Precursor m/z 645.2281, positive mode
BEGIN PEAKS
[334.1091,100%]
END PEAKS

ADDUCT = [2M+Na]+
FORMULA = C15H21NO4S
FRAGMENTS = 334.1091 C15H21NNaO4S+
INSTRUMENT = Bruker timsTOF Pro 2
COLLISION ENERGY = 20 eV
CCS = 248.8
